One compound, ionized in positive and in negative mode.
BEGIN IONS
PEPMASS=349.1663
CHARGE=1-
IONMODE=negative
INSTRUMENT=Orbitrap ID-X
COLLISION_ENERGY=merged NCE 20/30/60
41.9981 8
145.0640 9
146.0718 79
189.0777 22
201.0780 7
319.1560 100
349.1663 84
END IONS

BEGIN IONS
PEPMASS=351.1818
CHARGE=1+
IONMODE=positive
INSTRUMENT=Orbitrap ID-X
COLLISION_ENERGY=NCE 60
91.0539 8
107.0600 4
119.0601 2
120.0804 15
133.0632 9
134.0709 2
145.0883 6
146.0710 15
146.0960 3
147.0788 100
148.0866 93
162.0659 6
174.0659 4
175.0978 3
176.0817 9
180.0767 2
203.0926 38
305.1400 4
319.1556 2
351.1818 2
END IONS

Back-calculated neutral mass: 350.1736 from 349.1663 as [M-H]-; 350.1745 from 351.1818 as [M+H]+.
formula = C20H22N4O2
fragments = from the [M-H]- precursor, 319.1560 C19H19N4O-, 189.0777 C9H9N4O-, 146.0718 C8H8N3-, 145.0640 C8H7N3-, 41.9981 CNO-
smiles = Cc1[nH]nc2nc(C)cc(C(=O)N3CCC(CO)(c4ccccc4)C3)c12
